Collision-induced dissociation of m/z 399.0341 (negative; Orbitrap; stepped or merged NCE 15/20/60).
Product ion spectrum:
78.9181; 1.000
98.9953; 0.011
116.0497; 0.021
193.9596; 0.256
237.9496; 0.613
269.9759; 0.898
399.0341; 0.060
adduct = [M-H]-
formula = C19H17BrN2O3
precursor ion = C19H16BrN2O3-
class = Benzene and substituted derivatives / Benzoic acids and derivatives
smiles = COC(=O)C(Cc1c[nH]c2ccccc12)NC(=O)c1ccc(Br)cc1
